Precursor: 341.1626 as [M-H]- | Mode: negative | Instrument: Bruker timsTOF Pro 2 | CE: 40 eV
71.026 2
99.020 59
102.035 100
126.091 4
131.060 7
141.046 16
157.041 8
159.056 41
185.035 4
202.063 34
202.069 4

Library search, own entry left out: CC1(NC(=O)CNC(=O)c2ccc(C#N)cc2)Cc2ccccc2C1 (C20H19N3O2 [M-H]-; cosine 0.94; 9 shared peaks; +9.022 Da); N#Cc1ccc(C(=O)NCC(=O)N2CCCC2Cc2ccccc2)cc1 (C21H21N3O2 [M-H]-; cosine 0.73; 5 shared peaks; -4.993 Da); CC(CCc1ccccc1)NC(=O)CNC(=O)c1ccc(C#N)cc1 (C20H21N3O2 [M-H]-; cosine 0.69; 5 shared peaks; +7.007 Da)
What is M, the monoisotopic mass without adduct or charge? 342.1692
Formula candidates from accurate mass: C17H30Cl2F2 (+1.8 ppm), C18H22N4O3 (+2.0 ppm), C13H23ClN8O (+4.5 ppm), C16H32Cl2O3 (-8.7 ppm); 48 CHNOPSFCl formulas within 10 ppm
So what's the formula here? C18H22N4O3
Can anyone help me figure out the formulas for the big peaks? 202.063 C10H8N3O2-, 159.056 C9H7N2O-, 141.046 C9H5N2-, 102.035 C7H4N-, 99.020 C3H3N2O2-
Structural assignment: C1CCCN(C(=O)CCNC(=O)CNC(=O)c2ccc(C#N)cc2)C1
